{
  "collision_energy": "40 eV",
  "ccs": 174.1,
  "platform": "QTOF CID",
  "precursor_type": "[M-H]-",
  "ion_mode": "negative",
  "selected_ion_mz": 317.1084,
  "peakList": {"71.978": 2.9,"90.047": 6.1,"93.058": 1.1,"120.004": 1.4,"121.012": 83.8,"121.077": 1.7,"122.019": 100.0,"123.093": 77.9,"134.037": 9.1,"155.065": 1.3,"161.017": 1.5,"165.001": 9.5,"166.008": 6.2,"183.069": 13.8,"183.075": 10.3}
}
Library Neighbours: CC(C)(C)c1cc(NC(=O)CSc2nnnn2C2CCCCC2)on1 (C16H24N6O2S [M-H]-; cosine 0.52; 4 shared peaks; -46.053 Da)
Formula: C15H18N4O2S
Groups: carboxylic acid, thioether, benzene ring
Smiles: O=C(O)c1ccc(CSc2nnnn2C2CCCCC2)cc1
